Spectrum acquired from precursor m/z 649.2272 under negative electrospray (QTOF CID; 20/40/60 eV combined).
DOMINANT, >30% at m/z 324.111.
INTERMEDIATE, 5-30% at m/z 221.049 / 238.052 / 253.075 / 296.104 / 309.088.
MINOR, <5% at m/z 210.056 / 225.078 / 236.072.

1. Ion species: [2M-H]-
2. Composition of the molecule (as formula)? C16H15N5O3
3. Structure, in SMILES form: COc1cccc(C(=O)Nc2cccc(-c3nnn[nH]3)c2)c1OC
